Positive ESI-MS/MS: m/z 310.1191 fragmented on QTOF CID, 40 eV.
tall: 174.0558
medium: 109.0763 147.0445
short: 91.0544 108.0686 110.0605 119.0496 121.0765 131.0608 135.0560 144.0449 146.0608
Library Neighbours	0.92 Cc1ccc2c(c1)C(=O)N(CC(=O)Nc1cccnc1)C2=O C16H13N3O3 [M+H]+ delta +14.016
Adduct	[M+H]+
Formula	C17H15N3O3
Smiles	Cc1ccc2c(c1)C(=O)N(CC(=O)Nc1cnccc1C)C2=O
